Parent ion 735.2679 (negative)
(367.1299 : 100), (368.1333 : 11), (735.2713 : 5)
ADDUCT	[2M-H]-
NEUTRAL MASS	368.1372
FORMULA	C20H20N2O5
RDBE	12
INSTRUMENT	Bruker timsTOF Pro 2
COLLISION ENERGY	20 eV
CCS	251.4
